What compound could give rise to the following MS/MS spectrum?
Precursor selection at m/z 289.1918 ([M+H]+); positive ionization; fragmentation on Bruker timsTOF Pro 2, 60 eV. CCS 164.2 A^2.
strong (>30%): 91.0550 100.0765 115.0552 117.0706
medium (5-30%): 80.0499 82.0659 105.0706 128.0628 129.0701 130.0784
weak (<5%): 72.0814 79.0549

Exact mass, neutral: 288.1838. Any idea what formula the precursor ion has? C17H25N2O2+. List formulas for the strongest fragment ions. 117.0706 C9H9+, 115.0552 C9H7+, 105.0706 C8H9+, 100.0765 C5H10NO+, 91.0550 C7H7+. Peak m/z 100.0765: C5H10NO+. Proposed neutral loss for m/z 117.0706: C8H16N2O2. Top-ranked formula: C17H24N2O2. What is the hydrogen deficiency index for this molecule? 7. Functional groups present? amide, secondary amine, benzene ring, morpholine. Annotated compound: (2R,3S)-2-methyl-N-{[1-(2-methylphenyl)cyclopropyl]methyl}morpholine-3-carboxamide. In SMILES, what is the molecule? CC1OCCNC1C(=O)NCC1(c2ccccc2C)CC1.
